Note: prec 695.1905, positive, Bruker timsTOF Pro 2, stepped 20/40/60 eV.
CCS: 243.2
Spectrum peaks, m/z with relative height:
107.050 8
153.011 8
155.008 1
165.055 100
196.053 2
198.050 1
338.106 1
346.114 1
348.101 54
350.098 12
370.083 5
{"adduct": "[2M+H]+", "formula": "C18H18ClNO4", "fragments": "348.101 C18H19ClNO4+; 165.055 C9H9O3+; 153.011 C8H6ClO+; 107.050 C7H7O+", "diagnostic_ions": "107.050 = hydroxybenzyl", "smiles": "Cc1ccc(C(=O)N(C)Cc2ccc(OCC(=O)O)cc2)cc1Cl"}
